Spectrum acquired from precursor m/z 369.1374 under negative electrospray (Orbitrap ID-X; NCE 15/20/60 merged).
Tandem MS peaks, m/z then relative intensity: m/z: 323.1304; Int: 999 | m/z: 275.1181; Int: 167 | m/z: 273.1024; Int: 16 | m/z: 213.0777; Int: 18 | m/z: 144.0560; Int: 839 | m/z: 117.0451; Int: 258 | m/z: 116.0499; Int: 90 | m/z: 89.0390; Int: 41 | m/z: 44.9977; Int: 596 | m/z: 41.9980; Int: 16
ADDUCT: [M+HCOO]-
FORMULA: C18H17FN4O
GROUPS: amide, benzene ring, aryl fluoride
SMILES: Cc1cccc(C(=O)NCCn2cc(-c3ccccc3)nn2)c1F
